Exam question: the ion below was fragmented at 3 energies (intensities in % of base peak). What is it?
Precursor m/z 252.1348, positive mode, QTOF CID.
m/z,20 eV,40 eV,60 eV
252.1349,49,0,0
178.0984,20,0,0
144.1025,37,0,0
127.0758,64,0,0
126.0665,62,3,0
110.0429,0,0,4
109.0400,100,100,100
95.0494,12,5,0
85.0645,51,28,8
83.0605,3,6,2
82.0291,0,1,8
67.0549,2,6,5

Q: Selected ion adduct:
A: [M+H]+
Q: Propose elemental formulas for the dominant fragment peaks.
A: 178.0984 C9H12N3O+; 144.1025 C7H14NO2+; 127.0758 C7H11O2+; 126.0665 C5H8N3O+; 109.0400 C5H5N2O+; 95.0494 C6H7O+; 85.0645 C5H9O+
Q: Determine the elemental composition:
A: C12H17N3O3
Q: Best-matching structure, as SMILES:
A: COC(=O)CC(NC(=O)c1cn[nH]c1C)C1CC1
